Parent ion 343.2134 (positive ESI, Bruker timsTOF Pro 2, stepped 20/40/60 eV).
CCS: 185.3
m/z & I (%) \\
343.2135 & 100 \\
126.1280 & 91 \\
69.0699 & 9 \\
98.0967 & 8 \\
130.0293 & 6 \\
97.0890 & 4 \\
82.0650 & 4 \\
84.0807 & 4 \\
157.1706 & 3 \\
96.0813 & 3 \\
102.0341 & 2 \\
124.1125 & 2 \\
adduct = [M+H]+
candidate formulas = C19H26N4O2 (+1.6 ppm), C9H24F2N10O2 (+2.8 ppm), C11H30N6O4S (+3.5 ppm), C18H31ClN2O2 (-3.7 ppm); 33 CHNOPSFCl formulas within 10 ppm
formula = C19H26N4O2
smiles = CCN1CCC(N(C)C(=O)CNC(=O)c2ccc(C#N)cc2)C(C)C1
